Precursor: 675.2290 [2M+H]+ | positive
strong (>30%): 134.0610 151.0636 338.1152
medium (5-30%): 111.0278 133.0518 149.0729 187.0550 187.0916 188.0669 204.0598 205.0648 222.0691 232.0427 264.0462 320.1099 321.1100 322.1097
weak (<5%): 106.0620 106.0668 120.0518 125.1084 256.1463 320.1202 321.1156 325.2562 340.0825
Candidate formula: C15H19N3O4S. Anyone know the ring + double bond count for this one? 8. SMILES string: c1c(S(=O)(=O)Nc2cccc(C(=O)O)c2C)ncn1CC(C)C. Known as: 2-methyl-3-[1-(2-methylpropyl)-1H-imidazole-4-sulfonamido]benzoic acid. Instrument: Bruker timsTOF Pro 2. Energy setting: 60 eV. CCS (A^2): 244.3.
